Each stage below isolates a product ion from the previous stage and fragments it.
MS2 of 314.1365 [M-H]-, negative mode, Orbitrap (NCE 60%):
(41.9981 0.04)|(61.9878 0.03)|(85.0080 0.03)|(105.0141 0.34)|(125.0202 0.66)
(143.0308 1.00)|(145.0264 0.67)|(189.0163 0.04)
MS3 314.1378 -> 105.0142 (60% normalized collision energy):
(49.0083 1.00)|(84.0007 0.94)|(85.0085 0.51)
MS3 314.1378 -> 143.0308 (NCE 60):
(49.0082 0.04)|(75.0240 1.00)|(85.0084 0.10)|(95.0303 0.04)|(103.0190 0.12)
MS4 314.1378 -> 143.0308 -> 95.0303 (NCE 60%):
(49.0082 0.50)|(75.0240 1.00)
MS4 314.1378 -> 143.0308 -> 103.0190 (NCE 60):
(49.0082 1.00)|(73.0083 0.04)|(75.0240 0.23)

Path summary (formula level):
C16H19F3NO2- -(C9H17F2NO2)-> C7H2F-
Q: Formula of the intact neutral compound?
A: C16H20F3NO2
Q: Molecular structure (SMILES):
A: CC(C)(NC(=O)c1ccc(C(F)F)c(F)c1)C1CCOCC1
